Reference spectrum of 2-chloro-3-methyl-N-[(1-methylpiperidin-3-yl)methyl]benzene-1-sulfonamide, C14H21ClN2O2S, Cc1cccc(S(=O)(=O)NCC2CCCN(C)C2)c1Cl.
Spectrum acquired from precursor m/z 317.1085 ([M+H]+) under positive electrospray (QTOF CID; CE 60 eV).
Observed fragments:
70.067:3[C4H8N+] 81.058:4[C5H7N+] 82.066:9[C5H8N+] 84.082:11[C5H10N+] 89.039:23[C7H5+] 90.047:6[C7H6+] 94.066:3[C6H8N+] 96.082:44[C6H10N+] 98.097:6[C6H12N+] 99.000:16 110.098:9[C7H12N+] 125.016:100[C7H6Cl+]
Collision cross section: 176.1
